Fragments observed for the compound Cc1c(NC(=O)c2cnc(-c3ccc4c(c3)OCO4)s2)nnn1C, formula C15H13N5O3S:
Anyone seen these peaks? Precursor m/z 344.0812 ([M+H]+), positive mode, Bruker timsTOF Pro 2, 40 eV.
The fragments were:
147.032 15
148.022 11 C8H6NS+
148.040 16
178.009 13
203.099 31
204.012 100 C10H6NO2S+
206.024 29
232.006 19 C11H6NO3S+
